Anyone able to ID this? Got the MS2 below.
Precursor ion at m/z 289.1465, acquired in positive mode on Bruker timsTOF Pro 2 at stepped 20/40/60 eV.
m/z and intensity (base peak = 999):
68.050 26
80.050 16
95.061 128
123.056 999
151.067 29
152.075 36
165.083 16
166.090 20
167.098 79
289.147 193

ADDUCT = [M+H]+
FORMULA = C15H17FN4O
SMILES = CCc1nc(C(=O)N2CCN(C)c3cc(F)ccc32)c[nH]1
